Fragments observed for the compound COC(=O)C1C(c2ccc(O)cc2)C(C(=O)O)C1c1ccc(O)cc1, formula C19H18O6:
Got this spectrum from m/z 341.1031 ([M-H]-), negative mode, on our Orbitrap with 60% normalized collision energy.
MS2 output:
masses = [143.0499,93.0342,119.0500,235.0757,117.0344,145.0292,121.0292,237.0912]
heights = [1000,719,580,520,368,335,328,313]
label = ["C10H7O-","C6H5O-","C8H7O-","C16H11O2-","C8H5O-","C9H5O2-","C7H5O2-","C16H13O2-"]
